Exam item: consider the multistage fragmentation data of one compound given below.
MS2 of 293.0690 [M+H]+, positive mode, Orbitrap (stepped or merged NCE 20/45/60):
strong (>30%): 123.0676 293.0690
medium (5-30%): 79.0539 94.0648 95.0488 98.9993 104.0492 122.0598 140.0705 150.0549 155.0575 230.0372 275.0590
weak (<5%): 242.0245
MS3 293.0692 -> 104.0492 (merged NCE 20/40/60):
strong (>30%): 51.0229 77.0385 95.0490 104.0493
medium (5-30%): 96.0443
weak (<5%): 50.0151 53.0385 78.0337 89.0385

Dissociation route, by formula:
C14H14ClN2O3+ -(C7H8ClNO3)-> C7H6N+
Elemental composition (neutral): C14H13ClN2O3
Best-matching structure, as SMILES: CCc1cc(C(=O)Nc2ccc(Cl)cc2O)cc(=O)[nH]1
